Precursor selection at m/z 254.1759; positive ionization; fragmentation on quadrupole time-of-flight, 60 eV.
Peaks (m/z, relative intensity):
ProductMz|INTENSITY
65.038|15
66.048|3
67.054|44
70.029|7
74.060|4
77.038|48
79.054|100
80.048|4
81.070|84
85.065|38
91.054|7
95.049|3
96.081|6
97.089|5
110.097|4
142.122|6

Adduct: [M+H]+
Formula: C14H23NO3
Groups: amide, morpholine
Smiles: CC1CCC(C(=O)N2CCOC3(CCCC3)C2)O1
Name: 9-(5-methyloxolane-2-carbonyl)-6-oxa-9-azaspiro[4.5]decane
